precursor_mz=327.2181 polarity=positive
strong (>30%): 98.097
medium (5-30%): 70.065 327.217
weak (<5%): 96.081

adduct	[M+H]+
formula	C19H26N4O
fragments	98.097 C6H12N+; 70.065 C4H8N+
smiles	Cc1cc(C#N)ccc1C(=O)N1CCN(C2CCCN(C)C2)CC1
instrument	Bruker timsTOF Pro 2
collision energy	stepped 20/40/60 eV
ccs	184.4
